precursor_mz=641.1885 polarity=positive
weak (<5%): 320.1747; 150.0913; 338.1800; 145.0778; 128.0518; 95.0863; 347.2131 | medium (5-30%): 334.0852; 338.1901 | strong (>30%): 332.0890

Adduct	[2M+Na]+
Formula	C13H16ClN5O2
Groups	amide, alcohol, pyrazole, aryl chloride
Smiles	OC1CC(Cn2cccn2)CC1NC(=O)c1[nH]ncc1Cl
Instrument	Bruker timsTOF Pro 2
Collision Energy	stepped 20/40/60 eV
Ccs	244.8
